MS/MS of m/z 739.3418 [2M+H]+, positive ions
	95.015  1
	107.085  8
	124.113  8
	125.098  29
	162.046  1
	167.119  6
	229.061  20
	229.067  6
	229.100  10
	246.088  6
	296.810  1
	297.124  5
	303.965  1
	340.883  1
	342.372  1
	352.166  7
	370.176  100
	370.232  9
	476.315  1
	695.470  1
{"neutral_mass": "369.1689", "formula": "C20H23N3O4", "smiles": "Cc1c(C(=O)O)cnn1-c1ccc(C(=O)NC2C3CCOC3C2(C)C)cc1", "name": "1-[4-({7,7-dimethyl-2-oxabicyclo[3.2.0]heptan-6-yl}carbamoyl)phenyl]-5-methyl-1H-pyrazole-4-carboxylic acid", "instrument": "Bruker timsTOF Pro 2", "collision_energy": "60 eV", "ccs": "282.6"}
